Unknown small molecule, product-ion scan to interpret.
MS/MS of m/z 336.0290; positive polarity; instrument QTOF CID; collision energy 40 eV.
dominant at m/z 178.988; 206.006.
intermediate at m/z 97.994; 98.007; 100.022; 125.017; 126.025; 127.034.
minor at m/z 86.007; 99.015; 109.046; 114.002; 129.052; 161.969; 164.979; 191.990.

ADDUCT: [M+H]+
PRECURSOR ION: C11H12F2N3O3S2+
FORMULA: C11H11F2N3O3S2
GROUPS: aniline nitrogen; sulfonamide; benzene ring; thiazole; aryl fluoride
SMILES: NS(=O)(=O)c1cnc(NCCOc2ccc(F)c(F)c2)s1
